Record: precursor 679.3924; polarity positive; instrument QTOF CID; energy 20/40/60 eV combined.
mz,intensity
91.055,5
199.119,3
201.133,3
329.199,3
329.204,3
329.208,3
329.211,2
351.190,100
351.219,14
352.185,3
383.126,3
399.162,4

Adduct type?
[2M+Na]+
Formula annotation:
C17H24N6O
Predicted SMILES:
Cn1cc(N2CCCC(N3CCCC(c4ccn[nH]4)C3)C2=O)cn1
